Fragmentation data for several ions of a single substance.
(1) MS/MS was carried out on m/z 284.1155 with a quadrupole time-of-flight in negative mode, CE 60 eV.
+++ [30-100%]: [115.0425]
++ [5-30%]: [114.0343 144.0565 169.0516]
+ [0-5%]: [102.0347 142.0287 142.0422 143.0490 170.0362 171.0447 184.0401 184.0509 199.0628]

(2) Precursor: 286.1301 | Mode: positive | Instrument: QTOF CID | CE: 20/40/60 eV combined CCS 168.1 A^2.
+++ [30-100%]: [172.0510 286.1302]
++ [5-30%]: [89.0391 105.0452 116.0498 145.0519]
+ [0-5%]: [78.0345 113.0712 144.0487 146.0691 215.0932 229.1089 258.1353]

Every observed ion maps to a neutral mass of 285.1228 from 284.1155 as [M-H]-; 285.1228 from 286.1301 as [M+H]+.
Q: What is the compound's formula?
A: C14H15N5O2
Q: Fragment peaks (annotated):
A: from the [M+H]+ precursor, 258.1353 C13H16N5O+; 229.1089 C12H13N4O+; 215.0932 C11H11N4O+; 172.0510 C9H6N3O+; 145.0519 C7H5N4+
Q: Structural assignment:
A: O=C1CN(C(=O)c2cn[nH]c2-c2ccncc2)CCCN1
